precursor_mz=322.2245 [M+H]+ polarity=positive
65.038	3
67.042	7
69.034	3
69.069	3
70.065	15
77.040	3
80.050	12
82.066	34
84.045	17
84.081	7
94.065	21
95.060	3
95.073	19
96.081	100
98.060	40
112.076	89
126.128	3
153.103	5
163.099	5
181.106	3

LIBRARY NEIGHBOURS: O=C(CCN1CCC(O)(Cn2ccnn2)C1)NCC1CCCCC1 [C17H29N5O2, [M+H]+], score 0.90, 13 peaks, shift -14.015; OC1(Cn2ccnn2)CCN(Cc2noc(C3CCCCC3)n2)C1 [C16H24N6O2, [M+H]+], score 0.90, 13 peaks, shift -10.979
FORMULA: C16H27N5O2
DIAGNOSTIC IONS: 70.065 = pyrrolinium (proline/pyrrolidine immonium)
SMILES: CC1CCC(NC(=O)CN2CCC(O)(Cn3ccnn3)C2)CC1
INSTRUMENT: Bruker timsTOF Pro 2
COLLISION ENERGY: 60 eV
CCS: 186.9
